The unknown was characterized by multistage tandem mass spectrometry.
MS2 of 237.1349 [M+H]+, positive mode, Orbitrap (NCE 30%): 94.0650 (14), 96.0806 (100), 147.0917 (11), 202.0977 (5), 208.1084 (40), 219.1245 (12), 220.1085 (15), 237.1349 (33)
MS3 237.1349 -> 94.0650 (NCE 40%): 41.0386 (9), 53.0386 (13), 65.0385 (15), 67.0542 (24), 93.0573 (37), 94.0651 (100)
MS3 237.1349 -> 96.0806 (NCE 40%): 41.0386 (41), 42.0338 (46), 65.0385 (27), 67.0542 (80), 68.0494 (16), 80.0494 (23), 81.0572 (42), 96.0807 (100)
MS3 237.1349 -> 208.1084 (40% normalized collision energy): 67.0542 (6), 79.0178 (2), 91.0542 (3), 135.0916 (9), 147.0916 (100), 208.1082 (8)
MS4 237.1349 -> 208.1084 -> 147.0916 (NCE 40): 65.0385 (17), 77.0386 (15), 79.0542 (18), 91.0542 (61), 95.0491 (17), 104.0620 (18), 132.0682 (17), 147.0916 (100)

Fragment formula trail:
C11H17N4O2+ -(C5H9N3O2)-> C6H8N+
C11H17N4O2+ -(C5H7N3O2)-> C6H10N+
C11H17N4O2+ -(CH3N)-> C10H14N3O2+ -(CH3NO2)-> C9H11N2+
Q: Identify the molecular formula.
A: C11H16N4O2
Q: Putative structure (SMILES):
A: c12cc(C(N)=O)nn1CC1(CCNCC1)OC2
